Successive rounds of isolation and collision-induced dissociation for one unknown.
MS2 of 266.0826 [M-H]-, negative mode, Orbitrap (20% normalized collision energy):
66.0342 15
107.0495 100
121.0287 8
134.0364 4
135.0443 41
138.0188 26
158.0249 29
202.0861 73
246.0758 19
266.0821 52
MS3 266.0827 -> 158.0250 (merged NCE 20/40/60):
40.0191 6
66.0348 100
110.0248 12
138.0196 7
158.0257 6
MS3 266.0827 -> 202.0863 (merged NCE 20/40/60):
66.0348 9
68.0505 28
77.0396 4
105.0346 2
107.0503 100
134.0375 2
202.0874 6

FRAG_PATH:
C13H13FNO4- -(C4H9FO2)-> C9H4NO2-
C13H13FNO4- -(CHFO2)-> C12H12NO2-
{"formula": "C13H14FNO4", "smiles": "O=C(O)C1CC(F)CN1C(=O)OCc1ccccc1"}
